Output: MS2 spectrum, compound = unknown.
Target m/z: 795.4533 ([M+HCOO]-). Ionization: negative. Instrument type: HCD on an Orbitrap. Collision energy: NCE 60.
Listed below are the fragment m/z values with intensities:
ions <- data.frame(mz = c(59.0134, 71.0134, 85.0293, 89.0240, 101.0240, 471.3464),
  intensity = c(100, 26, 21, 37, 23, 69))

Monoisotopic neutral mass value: 750.4554
Precursor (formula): C42H67O14-
List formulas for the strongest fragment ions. 471.3464 C30H47O4-; 101.0240 C4H5O3-; 89.0240 C3H5O3-; 71.0134 C3H3O2-; 59.0134 C2H3O2-
Fragment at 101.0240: C4H5O3-
Going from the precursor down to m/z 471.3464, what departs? C12H20O10
Are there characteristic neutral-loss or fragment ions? 59.0134 = acetate or sugar cross-ring ion
Give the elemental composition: C41H66O12
Number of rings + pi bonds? 9
Compound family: Triterpenoids
Biosynthetic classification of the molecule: Terpenoids; Triterpenoids; Lupane triterpenoids
Notes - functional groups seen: carboxylic acid, alcohol, glycoside, steroid-type tetracycle
SMILES: C=C(C)C1CCC2(C(=O)O)CCC3(C)C(CCC4C5(C)CCC(OC6OCC(O)C(O)C6OC6OC(C)C(O)C(O)C6O)C(C)(CO)C5CCC43C)C12
Proposed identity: Pulchinenoside A
Occurrence, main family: Ranunculaceae
